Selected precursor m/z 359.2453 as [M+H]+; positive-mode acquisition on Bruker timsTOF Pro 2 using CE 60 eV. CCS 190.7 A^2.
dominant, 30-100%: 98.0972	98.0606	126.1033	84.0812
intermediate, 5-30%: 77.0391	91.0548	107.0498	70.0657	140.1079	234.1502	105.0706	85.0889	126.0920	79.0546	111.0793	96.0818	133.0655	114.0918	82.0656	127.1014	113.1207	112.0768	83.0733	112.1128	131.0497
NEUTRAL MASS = 358.2369
PRECURSOR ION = C20H31N4O2+
FRAGMENTS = 126.1033 C6H12N3+; 107.0498 C7H7O+; 98.0972 C6H12N+; 98.0606 C5H8NO+; 91.0548 C7H7+; 84.0812 C5H10N+; 77.0391 C6H5+; 70.0657 C4H8N+
DIAGNOSTIC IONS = 77.0391 = phenyl
FORMULA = C20H30N4O2
RDBE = 8
GROUPS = tertiary amine; benzene ring; morpholine
SMILES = CC(C)c1nnc(CN2CC(COc3ccccc3)OC(C)(C)C2)n1C
NAME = 2,2-dimethyl-4-{[4-methyl-5-(propan-2-yl)-4H-1,2,4-triazol-3-yl]methyl}-6-(phenoxymethyl)morpholine
